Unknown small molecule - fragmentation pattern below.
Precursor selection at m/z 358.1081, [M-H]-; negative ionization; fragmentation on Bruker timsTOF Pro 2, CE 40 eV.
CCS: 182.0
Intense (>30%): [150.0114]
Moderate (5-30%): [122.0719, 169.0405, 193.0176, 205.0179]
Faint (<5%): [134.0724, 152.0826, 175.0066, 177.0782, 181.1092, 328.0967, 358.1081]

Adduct [M-H]- -> M = 358.1081 + 1.0073 = 359.1154 Da
Formula: C17H18ClN5O2, +1.3 ppm, RDBE 11 (one of 88 candidates at 10 ppm).
My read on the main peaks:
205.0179 C10H6ClN2O-, loss of C7H11N3O
193.0176 C9H6ClN2O-, loss of C8H11N3O
169.0405 C10H5N2O-, loss of C7H12ClN3O
150.0114 C8H5ClN-, loss of C9H12N4O2
134.0724 C7H8N3-, loss of C10H9ClN2O2
122.0719 C6H8N3-, loss of C11H9ClN2O2
Structural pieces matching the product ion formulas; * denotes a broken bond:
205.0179 *CNC(=O)c1[nH]c2ccccc2c1Cl
193.0176 *NC(=O)c1[nH]c2ccccc2c1Cl
169.0405 *CNC(=O)c1[nH]c2ccccc2c1*
150.0114 *c1[nH]c2ccccc2c1Cl
Assigned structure Cc1nnc(C2OCCC2CNC(=O)c2[nH]c3ccccc3c2Cl)[nH]1; molecular formula C17H18ClN5O2.
